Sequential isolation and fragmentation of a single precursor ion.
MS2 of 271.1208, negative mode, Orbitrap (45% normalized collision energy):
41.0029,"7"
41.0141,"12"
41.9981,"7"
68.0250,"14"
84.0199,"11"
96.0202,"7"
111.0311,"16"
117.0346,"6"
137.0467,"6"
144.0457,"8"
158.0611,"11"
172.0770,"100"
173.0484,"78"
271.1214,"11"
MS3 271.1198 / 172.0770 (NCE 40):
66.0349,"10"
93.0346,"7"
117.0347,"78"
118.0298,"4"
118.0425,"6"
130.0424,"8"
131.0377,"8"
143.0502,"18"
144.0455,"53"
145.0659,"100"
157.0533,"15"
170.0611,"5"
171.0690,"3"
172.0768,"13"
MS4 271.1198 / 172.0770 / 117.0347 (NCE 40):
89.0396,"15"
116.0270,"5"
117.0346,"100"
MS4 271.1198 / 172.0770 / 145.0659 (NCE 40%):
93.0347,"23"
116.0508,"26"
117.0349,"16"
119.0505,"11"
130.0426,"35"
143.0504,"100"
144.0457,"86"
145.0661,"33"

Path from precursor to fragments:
C14H15N4O2-, minus C3H5N3O gives C11H10NO-, minus C3H5N gives C8H5O-
C14H15N4O2-, minus C3H5N3O gives C11H10NO-, minus CHN gives C10H9O-
{"adduct": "[M-H]-", "formula": "C14H16N4O2", "smiles": "COc1ccc(C2CCN(C(=O)c3cn[nH]n3)C2)cc1"}
